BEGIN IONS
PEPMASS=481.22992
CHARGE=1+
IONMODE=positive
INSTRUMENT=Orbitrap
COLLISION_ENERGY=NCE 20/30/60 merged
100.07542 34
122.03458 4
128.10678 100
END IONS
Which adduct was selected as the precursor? [M+H]+. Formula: C23H28N8O4. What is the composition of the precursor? C23H29N8O4+. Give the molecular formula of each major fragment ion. 128.10678 C7H14NO+, 122.03458 C5H4N3O+, 100.07542 C5H10NO+. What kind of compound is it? Diazanaphthalenes / Benzodiazines. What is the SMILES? C(COc1ccc2c3n(c(=NC(=O)c4cnc(N)nc4)nc2c1OC)CCN3)CN1CCOCC1. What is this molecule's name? Copanlisib.
